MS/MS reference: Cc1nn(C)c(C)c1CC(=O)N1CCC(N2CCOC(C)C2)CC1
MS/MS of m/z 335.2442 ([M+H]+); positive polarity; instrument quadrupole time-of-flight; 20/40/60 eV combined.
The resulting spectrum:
 Peak m/z rel. int.
-------------------
  335.246       100
  123.093        76
  151.087        25
  234.161         5
   84.082         3
  185.165         3
